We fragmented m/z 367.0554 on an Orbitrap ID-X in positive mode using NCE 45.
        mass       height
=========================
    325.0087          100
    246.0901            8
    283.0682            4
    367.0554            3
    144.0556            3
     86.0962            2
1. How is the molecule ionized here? [M+H]+
2. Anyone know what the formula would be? C18H15BrN4
3. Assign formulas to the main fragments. 325.0087 C15H10BrN4+; 246.0901 C15H10N4+
4. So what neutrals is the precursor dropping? C3H6 (propene) to 325.0087
5. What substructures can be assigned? benzene ring, imidazole, aryl bromide
6. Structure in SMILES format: CCCn1c(-c2ccc(Br)cc2)nc2nc3ccccc3nc21
